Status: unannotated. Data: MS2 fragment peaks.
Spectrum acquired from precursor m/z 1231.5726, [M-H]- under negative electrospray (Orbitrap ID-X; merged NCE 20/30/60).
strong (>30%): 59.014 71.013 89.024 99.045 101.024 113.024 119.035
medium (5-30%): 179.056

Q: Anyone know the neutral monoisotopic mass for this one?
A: 1232.5826
Q: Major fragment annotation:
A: 179.056 C6H11O6-; 119.035 C4H7O4-; 113.024 C5H5O3-; 101.024 C4H5O3-; 99.045 C5H7O2-; 89.024 C3H5O3-; 71.013 C3H3O2-; 59.014 C2H3O2-
Q: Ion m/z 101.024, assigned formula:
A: C4H5O3-
Q: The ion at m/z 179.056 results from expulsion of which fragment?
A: C53H80O21
Q: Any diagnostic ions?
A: 113.024 = hexuronic-acid or hexose ring fragment, 59.014 = acetate or sugar cross-ring ion
Q: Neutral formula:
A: C59H92O27
Q: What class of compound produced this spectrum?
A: Prenol lipids / Terpene glycosides
Q: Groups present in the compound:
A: carboxylic acid, ester, alcohol, glycoside
Q: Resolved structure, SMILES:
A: CC=C(C)C(=O)OC1C(OC(C)=O)C2(CO)C(CC1(C)C)C1=CCC3C4(C)CCC(OC5OC(C(=O)O)C(O)C(OC6OCC(O)C(OC7OCC(O)C(O)C7O)C6O)C5OC5OC(CO)C(O)C(O)C5O)C(C)(C)C4CCC3(C)C1(C)C(O)C2O
